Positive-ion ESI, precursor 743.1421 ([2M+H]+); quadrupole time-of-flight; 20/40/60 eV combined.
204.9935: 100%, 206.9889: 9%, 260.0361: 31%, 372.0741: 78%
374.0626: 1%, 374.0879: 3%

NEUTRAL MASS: 371.0664
FORMULA: C14H12F3N5O2S
